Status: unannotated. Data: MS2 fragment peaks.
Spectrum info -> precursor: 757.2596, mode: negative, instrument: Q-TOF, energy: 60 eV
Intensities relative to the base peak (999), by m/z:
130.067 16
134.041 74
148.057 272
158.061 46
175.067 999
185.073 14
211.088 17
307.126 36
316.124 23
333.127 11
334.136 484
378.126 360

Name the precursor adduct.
[2M-H]-
Which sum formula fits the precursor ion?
C42H35F2N6O6-
Fragment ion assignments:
378.126 C21H17FN3O3-; 334.136 C20H17FN3O-; 175.067 C10H8FN2-; 158.061 C10H8NO-
Best-fit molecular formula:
C21H18FN3O3
Which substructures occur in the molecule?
carboxylic acid, amide, benzene ring, pyrazole, aryl fluoride
Give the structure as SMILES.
Cc1cc(F)ccc1-n1ccc(C(=O)N2Cc3ccccc3CC2C(=O)O)n1
